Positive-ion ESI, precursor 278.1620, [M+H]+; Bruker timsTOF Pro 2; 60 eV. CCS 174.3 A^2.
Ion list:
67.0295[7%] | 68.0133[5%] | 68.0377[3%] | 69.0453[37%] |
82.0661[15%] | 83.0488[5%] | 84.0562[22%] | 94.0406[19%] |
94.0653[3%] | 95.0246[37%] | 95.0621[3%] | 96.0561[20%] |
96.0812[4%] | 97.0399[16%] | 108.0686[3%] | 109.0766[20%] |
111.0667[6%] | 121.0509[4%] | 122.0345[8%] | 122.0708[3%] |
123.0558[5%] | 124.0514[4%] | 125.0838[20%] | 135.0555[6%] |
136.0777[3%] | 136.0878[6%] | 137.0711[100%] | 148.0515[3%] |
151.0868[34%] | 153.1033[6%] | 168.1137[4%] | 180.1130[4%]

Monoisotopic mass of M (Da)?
277.1539
Elemental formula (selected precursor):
C13H20N5O2+
Dominant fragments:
151.0868 C8H11N2O+; 137.0711 C7H9N2O+; 97.0399 C4H5N2O+; 96.0561 C4H6N3+; 95.0246 C4H3N2O+; 94.0406 C4H4N3+; 84.0562 C3H6N3+; 69.0453 C3H5N2+
What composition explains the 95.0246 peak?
C4H3N2O+
MolecularFormula:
C13H19N5O2
Which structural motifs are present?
amide; pyrazole
Structure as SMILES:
CCc1nc(Cn2cc(NC(=O)C(C)(C)C)cn2)no1
